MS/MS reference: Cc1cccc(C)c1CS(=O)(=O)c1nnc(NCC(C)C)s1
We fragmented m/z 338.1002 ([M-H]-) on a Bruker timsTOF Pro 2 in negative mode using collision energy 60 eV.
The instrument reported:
strong (>30%): 63.9636
medium (5-30%): 97.0776 119.0867
Ion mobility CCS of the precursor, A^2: 182.0
